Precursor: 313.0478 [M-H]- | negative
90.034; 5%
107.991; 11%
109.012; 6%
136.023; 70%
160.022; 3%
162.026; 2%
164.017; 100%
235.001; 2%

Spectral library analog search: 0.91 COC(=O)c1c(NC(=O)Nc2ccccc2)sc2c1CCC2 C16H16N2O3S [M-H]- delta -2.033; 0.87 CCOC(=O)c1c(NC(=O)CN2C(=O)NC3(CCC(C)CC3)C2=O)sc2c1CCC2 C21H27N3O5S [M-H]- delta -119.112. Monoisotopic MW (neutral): 314.0548. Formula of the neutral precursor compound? C16H14N2OS2. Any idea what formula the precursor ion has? C16H13N2OS2-. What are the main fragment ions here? 109.012 C6H5S-. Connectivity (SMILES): O=c1[nH]c(CSc2ccccc2)nc2sc3c(c12)CCC3. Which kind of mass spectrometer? Bruker timsTOF Pro 2. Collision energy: 60 eV. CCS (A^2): 176.5.
